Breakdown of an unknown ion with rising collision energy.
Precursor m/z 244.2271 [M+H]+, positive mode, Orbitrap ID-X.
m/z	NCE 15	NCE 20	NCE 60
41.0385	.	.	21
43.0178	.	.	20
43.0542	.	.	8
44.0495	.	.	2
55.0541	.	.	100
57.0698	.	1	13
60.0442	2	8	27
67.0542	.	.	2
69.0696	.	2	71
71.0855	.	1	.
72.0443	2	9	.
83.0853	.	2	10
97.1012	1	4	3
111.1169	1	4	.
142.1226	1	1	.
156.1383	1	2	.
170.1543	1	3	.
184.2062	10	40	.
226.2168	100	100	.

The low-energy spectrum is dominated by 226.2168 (C14H28NO+), the high-energy spectrum by 55.0541 (C4H7+).
Which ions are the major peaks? 226.2168 C14H28NO+, 184.2062 C12H26N+, 83.0853 C6H11+, 69.0696 C5H9+, 60.0442 C2H6NO+, 57.0698 C4H9+, 55.0541 C4H7+, 43.0178 C2H3O+
Proposed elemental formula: C14H29NO2
Which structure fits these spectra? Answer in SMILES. CC(=O)NCCCCCCCCCC(C)(C)O
Compound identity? N-(10-hydroxy-10-methylundecyl)acetamide
